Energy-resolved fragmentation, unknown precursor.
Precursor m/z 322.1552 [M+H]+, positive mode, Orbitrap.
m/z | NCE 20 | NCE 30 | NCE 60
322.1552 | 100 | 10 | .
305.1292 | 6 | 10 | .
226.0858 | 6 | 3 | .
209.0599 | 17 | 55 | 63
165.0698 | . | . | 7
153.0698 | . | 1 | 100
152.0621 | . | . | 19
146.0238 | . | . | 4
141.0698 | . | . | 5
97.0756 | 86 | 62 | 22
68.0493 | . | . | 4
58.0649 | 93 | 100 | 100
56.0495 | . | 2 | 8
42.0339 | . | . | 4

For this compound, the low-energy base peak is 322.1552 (C19H20N3O2+) and the high-energy base peak is 153.0698 (C12H9+).
Fragments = 153.0698 C12H9+; 152.0621 C12H8+; 58.0649 C3H8N+
Formula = C19H19N3O2
Smiles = CC(Cc1noc(-c2oc3c(ccc4ccccc43)c2C)n1)NC
